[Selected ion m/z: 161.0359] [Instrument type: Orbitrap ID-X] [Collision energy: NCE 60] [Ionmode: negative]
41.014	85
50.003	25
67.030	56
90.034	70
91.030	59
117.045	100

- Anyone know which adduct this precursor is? [M-H]-
- Which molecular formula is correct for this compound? C8H6N2O2
- Suggested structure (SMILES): O=C(O)c1ccc2cncn2c1
- Name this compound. Imidazo[1,5-a]pyridine-6-carboxylic acid
